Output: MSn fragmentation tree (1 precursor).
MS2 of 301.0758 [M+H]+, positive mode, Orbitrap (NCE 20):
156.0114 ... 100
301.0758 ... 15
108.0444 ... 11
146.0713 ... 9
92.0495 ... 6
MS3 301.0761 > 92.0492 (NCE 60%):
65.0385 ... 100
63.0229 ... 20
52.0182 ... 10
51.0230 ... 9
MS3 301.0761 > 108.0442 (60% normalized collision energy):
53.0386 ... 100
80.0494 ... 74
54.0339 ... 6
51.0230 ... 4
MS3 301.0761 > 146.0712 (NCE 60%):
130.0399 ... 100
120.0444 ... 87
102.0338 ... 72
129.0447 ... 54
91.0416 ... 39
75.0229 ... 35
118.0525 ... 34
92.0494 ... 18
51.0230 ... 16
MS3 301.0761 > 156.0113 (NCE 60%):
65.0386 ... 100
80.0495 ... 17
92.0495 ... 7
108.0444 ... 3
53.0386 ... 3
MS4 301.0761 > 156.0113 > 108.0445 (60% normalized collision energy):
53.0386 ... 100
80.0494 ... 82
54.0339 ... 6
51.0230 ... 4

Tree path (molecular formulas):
C14H13N4O2S+ -(C8H7N3O2S)-> C6H6N+
C14H13N4O2S+ -(C6H5NO2S)-> C8H8N3+
C14H13N4O2S+ -(C8H7N3)-> C6H6NO2S+ -(OS)-> C6H6NO+
Which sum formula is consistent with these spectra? C14H12N4O2S. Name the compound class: Benzodiazines. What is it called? sulfaquinoxaline. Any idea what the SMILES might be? Nc1ccc(S(=O)(=O)Nc2cnc3ccccc3n2)cc1.
